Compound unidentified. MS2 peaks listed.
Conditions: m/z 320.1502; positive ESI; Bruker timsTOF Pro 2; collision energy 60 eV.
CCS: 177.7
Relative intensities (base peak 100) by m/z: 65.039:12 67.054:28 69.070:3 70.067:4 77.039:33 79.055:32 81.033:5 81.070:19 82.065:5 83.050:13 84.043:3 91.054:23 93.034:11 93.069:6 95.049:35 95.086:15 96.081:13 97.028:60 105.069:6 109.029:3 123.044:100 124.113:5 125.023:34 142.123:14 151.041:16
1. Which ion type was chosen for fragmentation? [M+H]+
2. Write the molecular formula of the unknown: C17H21NO5
3. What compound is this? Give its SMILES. O=C(C1COc2ccc(O)cc2O1)N1CC(C2CCOCC2)C1
4. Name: 3-[3-(oxan-4-yl)azetidine-1-carbonyl]-2,3-dihydro-1,4-benzodioxin-6-ol
